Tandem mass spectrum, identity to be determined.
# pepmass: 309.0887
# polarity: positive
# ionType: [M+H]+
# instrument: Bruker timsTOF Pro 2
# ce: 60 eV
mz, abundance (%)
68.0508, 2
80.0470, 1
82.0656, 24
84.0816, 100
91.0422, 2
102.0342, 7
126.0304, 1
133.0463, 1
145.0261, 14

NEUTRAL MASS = 308.0806
PRECURSOR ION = C12H16F3N2O2S+
FRAGMENTS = 145.0261 C7H4F3+; 84.0816 C5H10N+; 82.0656 C5H8N+
DIAGNOSTIC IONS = 84.0816 = tetrahydropyridinium (piperidine type)
FORMULA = C12H15F3N2O2S
RDBE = 5
GROUPS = secondary amine, sulfonamide, benzene ring, piperidine, trifluoromethyl
SMILES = O=S(=O)(NC1CCNCC1)c1ccccc1C(F)(F)F
